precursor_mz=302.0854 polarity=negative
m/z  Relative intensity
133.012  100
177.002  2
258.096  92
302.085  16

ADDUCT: [M-H]-
FORMULA: C16H17NO3S
GROUPS: carboxylic acid; amide; benzene ring; piperidine; thiophene
SMILES: O=C(O)CC1CCCCN1C(=O)c1cccc2ccsc12
INSTRUMENT: Orbitrap ID-X
COLLISION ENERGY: merged NCE 20/30/60
